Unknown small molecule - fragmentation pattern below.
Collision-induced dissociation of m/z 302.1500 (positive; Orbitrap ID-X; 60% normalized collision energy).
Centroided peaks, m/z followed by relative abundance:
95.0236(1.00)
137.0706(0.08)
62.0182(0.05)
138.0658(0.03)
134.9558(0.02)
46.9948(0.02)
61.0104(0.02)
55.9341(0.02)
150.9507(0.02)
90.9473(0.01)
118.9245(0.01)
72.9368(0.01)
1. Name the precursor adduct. [M+H]+
2. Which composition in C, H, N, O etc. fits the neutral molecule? C16H19N3O3
3. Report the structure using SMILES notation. CC(C)n1cc(C(=O)N2CCOc3cc(O)ccc3C2)cn1
4. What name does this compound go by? 4-[1-(propan-2-yl)-1H-pyrazole-4-carbonyl]-2,3,4,5-tetrahydro-1,4-benzoxazepin-8-ol
